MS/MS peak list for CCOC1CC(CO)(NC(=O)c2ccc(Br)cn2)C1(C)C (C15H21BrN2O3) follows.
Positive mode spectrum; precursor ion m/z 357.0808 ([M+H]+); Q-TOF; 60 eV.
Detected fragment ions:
<productMz>155.945 77.039 76.019 95.073 91.055 183.940</productMz>
<RelativeIntensity>100 6 6 4 4 4</RelativeIntensity>
<ann>"C5H3BrN+" "C6H5+" "C5H2N+" "C6H9N+" "C7H7+" "C6H3BrNO+"</ann>
